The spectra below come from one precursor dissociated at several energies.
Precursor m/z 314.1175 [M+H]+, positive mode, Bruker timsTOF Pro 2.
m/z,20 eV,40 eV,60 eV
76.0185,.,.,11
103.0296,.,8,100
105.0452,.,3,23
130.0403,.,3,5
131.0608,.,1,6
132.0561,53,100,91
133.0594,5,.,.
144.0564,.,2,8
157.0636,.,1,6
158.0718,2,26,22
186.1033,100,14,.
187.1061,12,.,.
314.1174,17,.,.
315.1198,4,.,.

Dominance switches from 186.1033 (C11H12N3+) to 103.0296 (C6H3N2+) across the collision energy range.
Q: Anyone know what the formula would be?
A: C16H16ClN5
Q: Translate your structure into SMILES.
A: N#Cc1ccc(N2CCC(Nc3ccc(Cl)cn3)CC2)nc1
Q: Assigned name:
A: 6-{4-[(5-chloropyridin-2-yl)amino]piperidin-1-yl}pyridine-3-carbonitrile
